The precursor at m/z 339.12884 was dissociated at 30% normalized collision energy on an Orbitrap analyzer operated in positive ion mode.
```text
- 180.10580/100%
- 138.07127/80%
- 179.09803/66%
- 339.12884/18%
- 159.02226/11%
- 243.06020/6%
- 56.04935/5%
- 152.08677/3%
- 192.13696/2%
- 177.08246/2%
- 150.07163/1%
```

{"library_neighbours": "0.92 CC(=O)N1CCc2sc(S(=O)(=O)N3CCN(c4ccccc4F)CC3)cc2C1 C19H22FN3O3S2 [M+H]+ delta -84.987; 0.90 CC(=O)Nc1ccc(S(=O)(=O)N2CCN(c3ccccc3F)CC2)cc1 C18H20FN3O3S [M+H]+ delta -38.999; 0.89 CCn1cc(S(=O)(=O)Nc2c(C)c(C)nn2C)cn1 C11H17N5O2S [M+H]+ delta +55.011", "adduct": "[M+H]+", "candidate_formulas": "C15H16F6N2 (-0.6 ppm), C15H19FN4O2S (+0.9 ppm), C10H22F4N4S2 (-1.9 ppm), C20H16F2N2O (-4.5 ppm); 34 CHNOPSFCl formulas within 5 ppm", "formula": "C15H19FN4O2S", "fragments": "243.06020 C10H12FN2O2S+; 179.09803 C10H12FN2+; 159.02226 C5H7N2O2S+; 138.07127 C8H9FN+; 56.04935 C3H6N+", "smiles": "Cc1nn(C)cc1S(=O)(=O)N1CCN(c2ccccc2F)CC1"}
